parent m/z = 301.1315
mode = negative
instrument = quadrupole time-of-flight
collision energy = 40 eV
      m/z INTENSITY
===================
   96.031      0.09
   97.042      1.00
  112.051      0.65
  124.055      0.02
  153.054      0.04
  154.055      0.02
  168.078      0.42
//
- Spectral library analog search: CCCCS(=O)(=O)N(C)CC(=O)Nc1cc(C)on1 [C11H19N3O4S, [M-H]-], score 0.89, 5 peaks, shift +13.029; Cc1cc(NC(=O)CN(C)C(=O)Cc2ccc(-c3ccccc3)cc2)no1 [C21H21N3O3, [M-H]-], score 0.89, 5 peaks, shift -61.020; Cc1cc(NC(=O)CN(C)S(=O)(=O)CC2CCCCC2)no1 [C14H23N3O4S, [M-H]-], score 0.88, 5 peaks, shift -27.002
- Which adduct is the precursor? [M-H]-
- MONOISOTOPIC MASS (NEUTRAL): 302.1379
- Which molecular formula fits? C15H18N4O3
- What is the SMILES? Cc1cc(NC(=O)CN(C)C(=O)C(N)c2ccccc2)no1
- State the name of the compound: 2-amino-N-methyl-N-{[(5-methyl-1,2-oxazol-3-yl)carbamoyl]methyl}-2-phenylacetamide
